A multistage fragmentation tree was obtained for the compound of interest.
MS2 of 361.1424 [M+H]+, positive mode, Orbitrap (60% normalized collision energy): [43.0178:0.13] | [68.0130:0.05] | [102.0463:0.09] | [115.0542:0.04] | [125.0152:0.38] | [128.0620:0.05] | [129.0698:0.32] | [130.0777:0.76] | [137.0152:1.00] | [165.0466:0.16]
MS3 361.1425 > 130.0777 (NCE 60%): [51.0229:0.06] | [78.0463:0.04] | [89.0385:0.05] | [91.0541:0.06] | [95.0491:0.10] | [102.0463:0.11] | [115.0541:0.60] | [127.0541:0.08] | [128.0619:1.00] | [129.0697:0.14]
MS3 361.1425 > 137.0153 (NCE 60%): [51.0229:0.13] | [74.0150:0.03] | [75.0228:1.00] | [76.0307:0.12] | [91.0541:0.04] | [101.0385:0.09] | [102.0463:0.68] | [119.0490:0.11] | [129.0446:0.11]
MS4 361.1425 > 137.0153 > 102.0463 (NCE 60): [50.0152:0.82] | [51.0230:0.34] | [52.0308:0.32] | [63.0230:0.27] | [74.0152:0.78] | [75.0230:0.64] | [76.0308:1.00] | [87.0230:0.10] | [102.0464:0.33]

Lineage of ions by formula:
C18H22ClN4O2+ -(C8H12ClN4O2)-> C10H10+
C18H22ClN4O2+ -(C10H16N4O2)-> C8H6Cl+ -(Cl)-> C8H6+
Q: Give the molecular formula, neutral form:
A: C18H21ClN4O2
Q: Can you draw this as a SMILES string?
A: CC1(Cn2cc(C(=O)NC3(c4ccc(Cl)cc4)CCC3)nn2)COC1
